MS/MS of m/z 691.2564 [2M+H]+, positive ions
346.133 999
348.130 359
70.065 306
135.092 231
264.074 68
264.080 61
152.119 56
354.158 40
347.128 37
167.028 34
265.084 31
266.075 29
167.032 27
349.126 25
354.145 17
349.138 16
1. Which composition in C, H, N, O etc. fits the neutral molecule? C18H20ClN3O2
2. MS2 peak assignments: 264.080 C14H15ClNO2+; 135.092 C8H11N2+; 70.065 C4H8N+
3. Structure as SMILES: Cn1cc(C2CCCN2C(=O)C2COc3ccc(Cl)cc3C2)cn1
4. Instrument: Bruker timsTOF Pro 2
5. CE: stepped 20/40/60 eV
